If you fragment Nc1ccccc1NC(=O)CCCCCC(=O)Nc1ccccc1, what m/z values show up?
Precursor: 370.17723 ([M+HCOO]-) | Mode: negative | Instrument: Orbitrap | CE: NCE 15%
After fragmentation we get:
# minor (≤ 5 %)
44.99771
# intermediate (5–30 %)
306.15997
# dominant (> 30 %)
324.17041
